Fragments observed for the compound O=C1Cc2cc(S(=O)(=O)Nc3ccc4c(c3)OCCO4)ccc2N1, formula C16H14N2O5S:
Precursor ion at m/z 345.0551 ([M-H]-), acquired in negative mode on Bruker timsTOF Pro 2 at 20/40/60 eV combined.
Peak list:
**+++ (>30%)** 317.025 [C14H9N2O5S-] 345.055 [C16H13N2O5S-]
**++ (5-30%)** 131.038 [C8H5NO-] 132.045 [C8H6NO-] 147.034 158.062 195.000 [C8H5NO3S-] 196.007 [C8H6NO3S-] 289.029 [C13H9N2O4S-] 315.045 [C15H11N2O4S-]
**+ (<5%)** 172.041 183.057 198.056 225.067 253.062
Ion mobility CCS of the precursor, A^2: 182.0
